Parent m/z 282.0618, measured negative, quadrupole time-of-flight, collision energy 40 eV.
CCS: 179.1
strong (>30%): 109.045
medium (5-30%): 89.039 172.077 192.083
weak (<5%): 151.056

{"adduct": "[M-H]-", "formula": "C13H14FNO3S", "fragments": "192.083 C11H11FNO-; 172.077 C11H10NO-; 109.045 C7H6F-; 89.039 C7H5-", "smiles": "Cc1ccc(F)c(C(=O)NC2(C(=O)O)CCSC2)c1", "name": "3-(2-fluoro-5-methylbenzamido)thiolane-3-carboxylic acid"}
